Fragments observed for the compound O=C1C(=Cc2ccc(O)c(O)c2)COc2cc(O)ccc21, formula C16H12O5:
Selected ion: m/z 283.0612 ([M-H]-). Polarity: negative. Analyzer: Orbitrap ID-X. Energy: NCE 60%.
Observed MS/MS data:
# strong (30-100%)
91.0189 [C6H3O-]	147.0453 [C9H7O2-]
# medium (5-30%)
119.0504 [C8H7O-]	129.0348 [C9H5O-]	133.0296 [C8H5O2-]	135.0089 [C7H3O3-]	161.0247 [C9H5O3-]
# weak (0-5%)
109.0296 [C6H5O2-]	130.0425 [C9H6O-]	146.0376 [C9H6O2-]	153.0196
